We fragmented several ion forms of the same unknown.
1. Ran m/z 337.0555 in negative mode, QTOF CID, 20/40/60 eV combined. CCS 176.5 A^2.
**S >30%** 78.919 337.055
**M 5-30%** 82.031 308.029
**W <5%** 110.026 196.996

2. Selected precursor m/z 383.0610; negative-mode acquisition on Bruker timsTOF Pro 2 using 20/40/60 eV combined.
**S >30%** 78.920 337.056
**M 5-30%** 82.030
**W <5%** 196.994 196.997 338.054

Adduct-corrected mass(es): 338.0628 from 337.0555 as [M-H]-, 338.0628 from 383.0610 as [M+HCOO]-.
FORMULA: C15H19BrN2O2
FRAGMENTS: from the [M+HCOO]- precursor, 337.056 C15H18BrN2O2-; 196.997 C9H10Br-; 82.030 C4H4NO-; 78.920 Br-
SMILES: CC(C)(CNC(=O)C1CNC(=O)C1)c1cccc(Br)c1
NAME: N-[2-(3-bromophenyl)-2-methylpropyl]-5-oxopyrrolidine-3-carboxamide
